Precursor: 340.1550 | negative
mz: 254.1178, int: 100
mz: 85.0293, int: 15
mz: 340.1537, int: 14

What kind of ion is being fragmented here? [M-H]-. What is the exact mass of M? 341.1627. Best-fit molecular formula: C20H23NO4. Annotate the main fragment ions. 254.1178 C16H16NO2-, 85.0293 C4H5O2-. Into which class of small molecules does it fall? Benzene and substituted derivatives / Phenoxyacetic acid derivatives. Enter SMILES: Cc1cc(C)cc(NC(=O)Cc2ccc(OC(C)(C)C(=O)O)cc2)c1. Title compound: Efaproxiral. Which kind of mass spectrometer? Orbitrap ID-X. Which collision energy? NCE 15%.
